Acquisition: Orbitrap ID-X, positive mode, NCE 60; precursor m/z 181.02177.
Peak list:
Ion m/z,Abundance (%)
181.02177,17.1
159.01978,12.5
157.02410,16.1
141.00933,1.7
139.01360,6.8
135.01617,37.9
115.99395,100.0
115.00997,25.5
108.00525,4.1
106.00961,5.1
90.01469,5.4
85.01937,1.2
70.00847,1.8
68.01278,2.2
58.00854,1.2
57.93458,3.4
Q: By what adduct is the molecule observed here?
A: [M+H]+
Q: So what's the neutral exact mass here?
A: 180.0147
Q: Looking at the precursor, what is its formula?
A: C5H4F3N2O2+
Q: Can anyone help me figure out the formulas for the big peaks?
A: 135.01617 C4H2F3N2+; 115.00997 C4HF2N2+
Q: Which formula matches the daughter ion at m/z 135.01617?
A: C4H2F3N2+
Q: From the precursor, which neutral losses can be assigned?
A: CH2O2 (formic acid (or H2O + CO)) to 135.01617
Q: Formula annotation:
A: C5H3F3N2O2
Q: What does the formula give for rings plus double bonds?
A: 4
Q: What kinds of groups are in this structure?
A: carboxylic acid; imidazole; trifluoromethyl
Q: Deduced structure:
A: [nH]1cnc(C(=O)O)c1C(F)(F)F
